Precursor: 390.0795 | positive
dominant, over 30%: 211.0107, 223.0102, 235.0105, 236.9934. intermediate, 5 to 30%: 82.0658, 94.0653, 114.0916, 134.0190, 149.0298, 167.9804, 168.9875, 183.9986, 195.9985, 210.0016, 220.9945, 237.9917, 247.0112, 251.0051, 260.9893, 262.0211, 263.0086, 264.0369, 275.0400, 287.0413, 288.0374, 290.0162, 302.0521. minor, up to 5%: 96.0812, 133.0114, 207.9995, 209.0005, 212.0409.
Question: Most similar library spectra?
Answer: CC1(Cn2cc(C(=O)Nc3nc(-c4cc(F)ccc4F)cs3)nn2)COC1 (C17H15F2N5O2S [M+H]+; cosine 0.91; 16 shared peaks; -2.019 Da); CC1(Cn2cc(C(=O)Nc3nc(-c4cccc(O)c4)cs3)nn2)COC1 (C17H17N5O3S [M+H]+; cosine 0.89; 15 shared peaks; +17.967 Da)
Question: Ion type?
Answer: [M+H]+
Question: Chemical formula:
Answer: C17H16ClN5O2S
Question: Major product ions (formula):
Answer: 220.9945 C10H6ClN2S+; 211.0107 C9H8ClN2S+; 195.9985 C9H7ClNS+
Question: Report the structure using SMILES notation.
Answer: c1cccc(-c2csc(NC(=O)c3cn(CC4(C)COC4)nn3)n2)c1Cl
Question: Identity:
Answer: N-[4-(2-chlorophenyl)-1,3-thiazol-2-yl]-1-[(3-methyloxetan-3-yl)methyl]-1H-1,2,3-triazole-4-carboxamide
Question: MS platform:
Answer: Bruker timsTOF Pro 2
Question: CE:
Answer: 40 eV
Question: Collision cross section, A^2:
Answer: 196.5
